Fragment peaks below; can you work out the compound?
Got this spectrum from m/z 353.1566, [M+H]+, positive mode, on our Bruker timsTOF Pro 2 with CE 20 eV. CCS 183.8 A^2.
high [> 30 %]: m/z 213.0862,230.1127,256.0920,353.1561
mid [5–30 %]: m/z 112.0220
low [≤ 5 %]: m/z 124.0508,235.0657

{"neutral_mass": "352.1482", "precursor_ion": "C15H22FN6OS+", "fragments": "256.0920 C11H15FN3OS+; 230.1127 C10H17FN3S+; 213.0862 C10H14FN2S+; 112.0220 C5H6NS+", "formula": "C15H21FN6OS", "rdbe": "8", "groups": "tertiary amine; urea; pyrrolidine; pyrazole; thiazole", "smiles": "Cc1nc(CN2CC(F)CC2CNC(=O)Nc2cnn(C)c2)cs1"}
